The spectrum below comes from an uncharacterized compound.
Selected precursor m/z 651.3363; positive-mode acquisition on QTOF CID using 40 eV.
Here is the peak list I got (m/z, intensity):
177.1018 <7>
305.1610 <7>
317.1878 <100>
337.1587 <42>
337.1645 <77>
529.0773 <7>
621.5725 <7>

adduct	[2M+Na]+
formula	C17H22N4O2
smiles	Cc1cc(CCNC(=O)N2CC(C)(C)C2c2ccncc2)on1
name	3,3-dimethyl-N-[2-(3-methyl-1,2-oxazol-5-yl)ethyl]-2-(pyridin-4-yl)azetidine-1-carboxamide
